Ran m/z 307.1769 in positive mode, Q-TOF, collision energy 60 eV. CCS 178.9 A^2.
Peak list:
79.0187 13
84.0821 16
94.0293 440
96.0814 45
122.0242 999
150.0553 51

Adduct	[M+H]+
Candidate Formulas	C15H22N4O3 (+1.4 ppm), C14H27ClN2O3 (-4.6 ppm), C15H22F4N2 (-7.5 ppm); 15 CHNOPSFCl formulas within 10 ppm
Formula	C15H22N4O3
Smiles	CCOc1ccc(C(=O)NC2CCN(CC(N)=O)CC2)cn1
Name	N-[1-(carbamoylmethyl)piperidin-4-yl]-6-ethoxypyridine-3-carboxamide
